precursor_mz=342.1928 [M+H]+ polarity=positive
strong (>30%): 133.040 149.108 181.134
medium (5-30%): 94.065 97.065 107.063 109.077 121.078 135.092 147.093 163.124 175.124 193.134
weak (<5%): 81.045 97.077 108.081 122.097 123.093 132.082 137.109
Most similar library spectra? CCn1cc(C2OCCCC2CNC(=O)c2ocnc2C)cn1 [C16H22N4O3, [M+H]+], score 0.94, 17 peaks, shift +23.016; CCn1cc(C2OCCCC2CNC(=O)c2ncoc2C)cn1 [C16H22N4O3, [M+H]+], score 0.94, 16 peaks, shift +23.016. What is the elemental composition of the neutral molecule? C18H23N5O2. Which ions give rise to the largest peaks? 193.134 C11H17N2O+, 181.134 C10H17N2O+, 175.124 C11H15N2+, 163.124 C10H15N2+, 149.108 C9H13N2+, 135.092 C8H11N2+, 133.040 C7H5N2O+, 109.077 C6H9N2+. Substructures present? amide; nitrile; pyrazole. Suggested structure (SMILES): CCn1cc(C2OCCCC2CNC(=O)c2cc(C#N)[nH]c2C)cn1. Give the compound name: 5-cyano-N-{[(2R,3S)-2-(1-ethyl-1H-pyrazol-4-yl)oxan-3-yl]methyl}-2-methyl-1H-pyrrole-3-carboxamide. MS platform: Bruker timsTOF Pro 2. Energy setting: 40 eV. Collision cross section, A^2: 192.9.
